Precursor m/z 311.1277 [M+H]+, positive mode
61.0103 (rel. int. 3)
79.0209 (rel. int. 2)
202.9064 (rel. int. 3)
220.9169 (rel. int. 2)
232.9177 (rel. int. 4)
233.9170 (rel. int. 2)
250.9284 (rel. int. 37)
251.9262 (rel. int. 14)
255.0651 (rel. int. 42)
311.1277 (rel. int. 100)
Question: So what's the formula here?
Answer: C19H18O4
Question: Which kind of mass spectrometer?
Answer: Orbitrap ID-X
Question: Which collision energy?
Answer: NCE 20%
